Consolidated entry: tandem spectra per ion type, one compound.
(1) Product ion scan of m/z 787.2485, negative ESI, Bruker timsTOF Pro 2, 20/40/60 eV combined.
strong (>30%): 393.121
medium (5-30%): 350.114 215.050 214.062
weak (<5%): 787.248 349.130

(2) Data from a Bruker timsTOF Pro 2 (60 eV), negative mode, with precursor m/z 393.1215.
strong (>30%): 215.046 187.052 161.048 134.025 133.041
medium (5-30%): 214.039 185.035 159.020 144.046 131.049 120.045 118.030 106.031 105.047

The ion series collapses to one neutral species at 394.1279 from 787.2485 as [2M-H]-, 394.1288 from 393.1215 as [M-H]-.
Anyone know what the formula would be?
C20H18N4O5
Which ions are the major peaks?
from the [M-H]- precursor, 215.046 C11H7N2O3-; 187.052 C10H7N2O2-; 134.025 C7H4NO2-; 133.041 C7H5N2O-; 118.030 C7H4NO-
Q: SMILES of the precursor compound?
COc1ccc(N2CC(C(=O)Nc3ccc(-c4noc(=O)[nH]4)cc3)CC2=O)cc1
Structure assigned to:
1-(4-methoxyphenyl)-5-oxo-N-[4-(5-oxo-4,5-dihydro-1,2,4-oxadiazol-3-yl)phenyl]pyrrolidine-3-carboxamide
